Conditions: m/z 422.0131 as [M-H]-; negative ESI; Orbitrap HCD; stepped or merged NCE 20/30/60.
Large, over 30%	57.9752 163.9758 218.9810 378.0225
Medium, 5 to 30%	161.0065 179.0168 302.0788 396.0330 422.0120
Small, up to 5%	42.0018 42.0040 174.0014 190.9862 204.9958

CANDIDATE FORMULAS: C19H12F3NO3S2 (-1.6 ppm), C24H7ClFN3O2 (-1.7 ppm), C15H14ClF3N3O2PS (+4.4 ppm); 139 CHNOPSFCl formulas within 5 ppm
FORMULA: C19H12F3NO3S2
FRAGMENTS: 378.0225 C18H11F3NOS2-; 302.0788 C17H11F3NO-; 179.0168 C9H7O2S-; 163.9758 C8H4S2-; 57.9752 CNS-
NEUTRAL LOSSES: CO2 (carbon dioxide) to 378.0225
NAME: CY-09
SMILES: O=C(O)c1ccc(C=C2SC(=S)N(Cc3cccc(C(F)(F)F)c3)C2=O)cc1
